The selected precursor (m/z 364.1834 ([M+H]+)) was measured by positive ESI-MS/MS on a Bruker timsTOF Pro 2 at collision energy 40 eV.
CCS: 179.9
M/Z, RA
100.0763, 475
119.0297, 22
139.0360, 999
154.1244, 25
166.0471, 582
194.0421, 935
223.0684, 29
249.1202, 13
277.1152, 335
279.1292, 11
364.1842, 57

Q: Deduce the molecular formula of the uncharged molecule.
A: C19H23F2N3O2
Q: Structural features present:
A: tertiary amine, benzene ring, morpholine, pyrrolidine, aryl fluoride
Q: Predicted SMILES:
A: Fc1ccc(-c2nc(CN3CCC(CN4CCOCC4)C3)co2)cc1F
